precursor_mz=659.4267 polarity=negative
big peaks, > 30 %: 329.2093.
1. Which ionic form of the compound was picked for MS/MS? [2M-H]-
2. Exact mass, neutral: 330.2168
3. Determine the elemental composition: C17H26N6O
4. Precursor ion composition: C34H51N12O2-
5. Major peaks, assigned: 329.2093 C17H25N6O-
6. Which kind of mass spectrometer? Bruker timsTOF Pro 2
7. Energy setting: 20 eV
8. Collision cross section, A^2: 276.4
